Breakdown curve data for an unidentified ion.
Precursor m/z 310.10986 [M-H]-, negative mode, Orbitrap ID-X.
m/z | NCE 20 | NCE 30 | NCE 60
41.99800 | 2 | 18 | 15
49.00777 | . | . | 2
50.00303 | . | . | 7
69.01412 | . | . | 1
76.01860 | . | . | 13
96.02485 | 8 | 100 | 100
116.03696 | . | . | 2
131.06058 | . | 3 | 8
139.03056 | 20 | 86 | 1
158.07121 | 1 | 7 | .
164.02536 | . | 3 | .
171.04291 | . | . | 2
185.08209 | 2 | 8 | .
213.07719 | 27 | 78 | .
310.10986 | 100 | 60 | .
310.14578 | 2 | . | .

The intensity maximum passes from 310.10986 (C16H13FN5O-) at low energy to 96.02485 (C5H3FN-) at high energy.
Key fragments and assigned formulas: 213.07719 C11H9N4O-; 96.02485 C5H3FN-; 76.01860 C5H2N-; 41.99800 CNO-
What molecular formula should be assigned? C16H14FN5O
Give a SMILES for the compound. Cn1cc(-c2ncccc2CNC(=O)c2cncc(F)c2)cn1
